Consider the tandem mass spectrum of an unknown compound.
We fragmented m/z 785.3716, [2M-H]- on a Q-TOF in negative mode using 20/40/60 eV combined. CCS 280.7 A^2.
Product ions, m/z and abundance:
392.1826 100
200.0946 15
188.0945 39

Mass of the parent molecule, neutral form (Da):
393.1913
Precursor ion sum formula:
C40H45N14O4-
Proposed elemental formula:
C20H23N7O2
Connectivity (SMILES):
CCc1nnc(C2CN(C(=O)c3ccc(C(=O)N(C)C)cc3)Cc3c[nH]nc32)[nH]1
